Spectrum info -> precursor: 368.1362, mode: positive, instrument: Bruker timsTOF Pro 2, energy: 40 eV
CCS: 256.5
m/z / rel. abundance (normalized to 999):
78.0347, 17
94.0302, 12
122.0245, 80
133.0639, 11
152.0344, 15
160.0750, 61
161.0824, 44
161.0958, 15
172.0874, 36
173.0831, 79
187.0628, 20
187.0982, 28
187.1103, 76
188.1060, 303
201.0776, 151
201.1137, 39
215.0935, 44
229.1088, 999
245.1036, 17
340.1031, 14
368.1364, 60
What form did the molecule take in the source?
[M+H]+
Which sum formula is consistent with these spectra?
C18H17N5O4
What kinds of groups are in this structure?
amide, nitro, benzene ring
Resolved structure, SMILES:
CCn1cnnc1-c1cccc(NC(=O)COc2ccccc2[N+](=O)[O-])c1
